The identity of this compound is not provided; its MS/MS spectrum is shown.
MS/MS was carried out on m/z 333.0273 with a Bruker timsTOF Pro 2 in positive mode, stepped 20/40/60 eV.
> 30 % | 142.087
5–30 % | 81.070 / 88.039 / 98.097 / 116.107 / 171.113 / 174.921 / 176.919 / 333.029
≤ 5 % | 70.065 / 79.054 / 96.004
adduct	[M+H]+
formula	C12H17BrN2O2S
smiles	O=C(NCc1sccc1Br)N1CCCC(CO)C1
name	N-[(3-bromothiophen-2-yl)methyl]-3-(hydroxymethyl)piperidine-1-carboxamide
